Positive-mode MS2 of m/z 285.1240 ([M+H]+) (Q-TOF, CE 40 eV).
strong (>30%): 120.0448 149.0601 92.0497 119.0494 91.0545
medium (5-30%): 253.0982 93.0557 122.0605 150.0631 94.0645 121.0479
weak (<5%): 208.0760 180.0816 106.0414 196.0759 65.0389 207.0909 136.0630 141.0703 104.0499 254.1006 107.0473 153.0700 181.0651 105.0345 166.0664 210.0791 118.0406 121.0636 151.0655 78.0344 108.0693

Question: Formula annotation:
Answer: C16H16N2O3
Question: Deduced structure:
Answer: COC(=O)c1cccc(CNC(=O)c2cccnc2C)c1
